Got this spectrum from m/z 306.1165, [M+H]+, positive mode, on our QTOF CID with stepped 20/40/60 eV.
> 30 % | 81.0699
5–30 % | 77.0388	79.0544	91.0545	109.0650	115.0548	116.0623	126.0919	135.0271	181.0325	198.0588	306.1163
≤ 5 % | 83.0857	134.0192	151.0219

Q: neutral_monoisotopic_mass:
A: 305.1086
Q: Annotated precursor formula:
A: C16H20NO3S+
Q: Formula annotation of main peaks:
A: 198.0588 C9H12NO2S+, 181.0325 C9H9O2S+, 126.0919 C7H12NO+, 116.0623 C9H8+, 115.0548 C9H7+, 109.0650 C7H9O+, 81.0699 C6H9+, 79.0544 C6H7+
Q: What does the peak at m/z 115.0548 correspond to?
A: C9H7+
Q: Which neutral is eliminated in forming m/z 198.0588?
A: C7H8O
Q: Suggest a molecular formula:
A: C16H19NO3S
Q: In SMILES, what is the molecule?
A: O=C(NC1CCS(=O)(=O)c2ccccc21)C1CC=CCC1
Q: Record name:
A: N-(1,1-dioxo-3,4-dihydro-2H-1lambda6-benzothiopyran-4-yl)cyclohex-3-ene-1-carboxamide
